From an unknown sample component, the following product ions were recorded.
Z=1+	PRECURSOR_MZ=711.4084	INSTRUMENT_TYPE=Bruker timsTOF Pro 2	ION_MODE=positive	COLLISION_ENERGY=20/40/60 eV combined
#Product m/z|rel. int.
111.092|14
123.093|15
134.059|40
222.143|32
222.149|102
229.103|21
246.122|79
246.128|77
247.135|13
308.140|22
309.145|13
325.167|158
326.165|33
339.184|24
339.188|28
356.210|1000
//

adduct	[2M+H]+
formula	C19H25N5O2
smiles	Cc1nn(C)c(C)c1C1C(NCc2cccc(C(N)=O)c2)CC(=O)N1C
